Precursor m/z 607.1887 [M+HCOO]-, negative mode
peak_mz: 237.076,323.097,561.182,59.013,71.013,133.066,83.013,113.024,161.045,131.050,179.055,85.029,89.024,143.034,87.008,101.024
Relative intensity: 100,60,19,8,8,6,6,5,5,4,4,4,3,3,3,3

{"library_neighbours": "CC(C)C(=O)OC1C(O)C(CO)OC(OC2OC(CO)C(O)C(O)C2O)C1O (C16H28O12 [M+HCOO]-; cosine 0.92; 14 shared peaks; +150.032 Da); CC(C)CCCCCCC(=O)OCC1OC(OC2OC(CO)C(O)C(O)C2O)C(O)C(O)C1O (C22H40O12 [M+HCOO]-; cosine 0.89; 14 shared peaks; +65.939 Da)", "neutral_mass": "562.1898", "formula": "C24H34O15", "fragments": "561.182 C24H33O15-; 323.097 C12H19O10-; 237.076 C12H13O5-", "neutral_losses": "CH2O2 (formic acid from the adduct) to 561.182", "diagnostic_ions": "113.024 = hexuronic-acid or hexose ring fragment; 59.013 = acetate or sugar cross-ring ion", "class": "Phenylpropanoids and polyketides / Cinnamic acids and derivatives", "groups": "ester; alcohol; methoxy; glycoside; benzene ring", "smiles": "COc1cc(C=CC(=O)OC2C(O)C(CO)OC2(CO)OC2OC(CO)C(O)C(O)C2O)cc(OC)c1OC", "name": "Glomeratose A", "reported_from": "Polygala sibirica, Polygala glomerata, Asemeia floribunda", "instrument": "Orbitrap ID-X", "collision_energy": "merged NCE 15/20/60"}
